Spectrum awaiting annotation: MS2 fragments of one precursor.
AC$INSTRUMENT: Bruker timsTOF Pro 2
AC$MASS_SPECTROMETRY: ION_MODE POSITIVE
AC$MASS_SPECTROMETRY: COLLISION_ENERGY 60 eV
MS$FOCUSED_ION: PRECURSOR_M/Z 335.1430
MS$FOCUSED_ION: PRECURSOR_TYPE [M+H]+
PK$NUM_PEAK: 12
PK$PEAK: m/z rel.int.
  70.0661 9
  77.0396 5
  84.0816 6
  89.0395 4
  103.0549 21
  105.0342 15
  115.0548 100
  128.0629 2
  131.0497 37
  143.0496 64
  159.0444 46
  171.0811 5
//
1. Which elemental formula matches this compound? C17H22N2O3S
2. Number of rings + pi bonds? 8
3. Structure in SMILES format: CCOc1ccc(S(=O)(=O)NCC2CCCN2)c2ccccc12
